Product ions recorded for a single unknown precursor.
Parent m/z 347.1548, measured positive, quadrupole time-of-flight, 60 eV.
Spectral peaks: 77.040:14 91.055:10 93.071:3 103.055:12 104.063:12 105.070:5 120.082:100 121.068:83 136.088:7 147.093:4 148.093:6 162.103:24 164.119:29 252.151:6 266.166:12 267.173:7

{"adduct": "[M+H]+", "neutral_mass": "346.1463", "precursor_ion": "C17H23N4O2S+", "fragments": "266.166 C17H20N3+; 164.119 C9H14N3+; 162.103 C9H12N3+; 120.082 C8H10N+; 104.063 C8H8+; 103.055 C8H7+; 91.055 C7H7+; 77.040 C6H5+", "diagnostic_ions": "91.055 = benzyl/tropylium, 77.040 = phenyl", "formula": "C17H22N4O2S", "rdbe": "9", "groups": "aniline nitrogen, sulfonamide, benzene ring, pyrimidine", "smiles": "Cc1nc2c(c(NCc3ccc(S(N)(=O)=O)c(C)c3)n1)CCCC2"}
